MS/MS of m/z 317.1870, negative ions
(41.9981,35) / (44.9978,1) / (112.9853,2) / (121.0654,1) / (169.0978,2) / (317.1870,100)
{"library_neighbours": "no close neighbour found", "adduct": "[M-H]-", "candidate_formulas": "C18H26N2O3 (-0.2 ppm), C16H28F2N2S (+0.5 ppm), C15H27FN2O4 (-3.8 ppm), C13H26F4N2O2 (+3.9 ppm); 9 CHNOPSFCl formulas within 5 ppm", "formula": "C18H26N2O3", "diagnostic_ions": "41.9981 = cyanate", "rdbe": "7", "smiles": "Cc1cc(CCNC(=O)N2CCC3(CCOC3)C2)cc(C)c1O", "instrument": "Orbitrap ID-X", "collision_energy": "merged NCE 20/45/60"}
